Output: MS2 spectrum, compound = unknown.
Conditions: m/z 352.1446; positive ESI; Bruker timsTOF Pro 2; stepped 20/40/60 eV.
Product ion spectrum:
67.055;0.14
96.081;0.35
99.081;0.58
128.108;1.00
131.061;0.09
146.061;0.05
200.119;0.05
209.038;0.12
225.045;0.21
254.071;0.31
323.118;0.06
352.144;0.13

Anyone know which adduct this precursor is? [M+H]+. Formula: C15H21N5O3S. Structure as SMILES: COCC(NCc1nnnn1-c1ccc(S(C)(=O)=O)cc1)C1CC1.
